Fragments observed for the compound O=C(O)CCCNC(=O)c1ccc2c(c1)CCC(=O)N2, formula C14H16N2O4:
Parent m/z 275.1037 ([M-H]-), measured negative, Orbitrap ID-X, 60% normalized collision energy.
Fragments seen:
146.0605 100.0 C9H8NO-
144.0447 22.1
41.9981 75.5 CNO-
